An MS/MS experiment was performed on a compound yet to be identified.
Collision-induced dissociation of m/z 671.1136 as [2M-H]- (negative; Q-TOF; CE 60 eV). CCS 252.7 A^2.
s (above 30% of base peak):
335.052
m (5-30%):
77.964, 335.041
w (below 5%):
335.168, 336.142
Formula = C15H16N2O3S2
Smiles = NS(=O)(=O)c1cc(C(=O)N(CC2CC2)c2ccccc2)cs1
